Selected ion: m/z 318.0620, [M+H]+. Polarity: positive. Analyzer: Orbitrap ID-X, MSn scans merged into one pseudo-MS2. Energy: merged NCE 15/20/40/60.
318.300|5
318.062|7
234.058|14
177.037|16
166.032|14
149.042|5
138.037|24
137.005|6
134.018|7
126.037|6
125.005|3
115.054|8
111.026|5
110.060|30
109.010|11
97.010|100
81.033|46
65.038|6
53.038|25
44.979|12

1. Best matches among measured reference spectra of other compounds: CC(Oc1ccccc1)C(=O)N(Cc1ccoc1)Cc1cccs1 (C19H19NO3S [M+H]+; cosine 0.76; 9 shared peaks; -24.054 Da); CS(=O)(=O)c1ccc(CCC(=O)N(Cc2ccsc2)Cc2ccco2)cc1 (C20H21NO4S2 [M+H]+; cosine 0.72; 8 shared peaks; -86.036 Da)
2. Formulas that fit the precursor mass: C8H17ClFN5OS2 (0.0 ppm), C14H9F2N5S (+0.2 ppm), C16H15NO2S2 (+1.0 ppm), C13H11ClF3N3O (+1.4 ppm), C10H12ClF4N3O2 (-2.2 ppm); 33 CHNOPSFCl formulas within 5 ppm
3. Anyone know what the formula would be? C16H15NO2S2
4. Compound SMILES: c1ccc(CC(=O)N(Cc2ccoc2)Cc2cccs2)s1
